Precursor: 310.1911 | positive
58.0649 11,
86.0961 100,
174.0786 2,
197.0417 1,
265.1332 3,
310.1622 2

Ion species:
[M+H]+
Possible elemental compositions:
C19H23N3O (-0.9 ppm), C11H27N5O3S (+1.2 ppm), C11H25ClFN7 (-1.9 ppm), C14H23F4N3 (+3.3 ppm), C16H24FN3O2 (-4.6 ppm); 7 CHNOPSFCl formulas within 5 ppm
Composition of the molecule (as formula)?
C19H23N3O
Which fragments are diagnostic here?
58.0649 = dimethyliminium
Molecule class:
Indazoles
Structure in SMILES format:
CN(C)CCCOc1nn(Cc2ccccc2)c2ccccc12
Compound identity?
Benzydamine
Instrument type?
Orbitrap ID-X
CE:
NCE 30
